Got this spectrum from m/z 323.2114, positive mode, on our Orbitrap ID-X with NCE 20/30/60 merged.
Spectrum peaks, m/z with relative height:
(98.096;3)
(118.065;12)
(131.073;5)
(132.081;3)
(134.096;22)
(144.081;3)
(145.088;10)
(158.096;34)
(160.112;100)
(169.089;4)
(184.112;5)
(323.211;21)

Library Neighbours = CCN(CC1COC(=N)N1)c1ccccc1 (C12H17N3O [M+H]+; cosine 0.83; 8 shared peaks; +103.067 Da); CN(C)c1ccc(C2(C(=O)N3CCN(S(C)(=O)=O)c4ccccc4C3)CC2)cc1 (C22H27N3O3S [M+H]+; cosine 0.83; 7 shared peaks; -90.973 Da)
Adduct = [M+H]+
Formula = C21H26N2O
Groups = alcohol; aniline nitrogen; benzene ring; indole
Smiles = Cc1ccc(NCC(O)Cn2c(C)c(C)c3ccccc32)cc1C
